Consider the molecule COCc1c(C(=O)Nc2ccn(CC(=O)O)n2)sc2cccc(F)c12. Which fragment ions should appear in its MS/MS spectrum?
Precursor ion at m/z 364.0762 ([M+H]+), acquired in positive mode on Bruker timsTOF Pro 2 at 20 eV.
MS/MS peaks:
tall (above 30% of base peak):
332.051 [C15H11FN3O3S+]
medium (5-30%):
223.022 [C11H8FO2S+], 286.045 [C14H9FN3OS+], 334.049
Collision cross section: 181.3
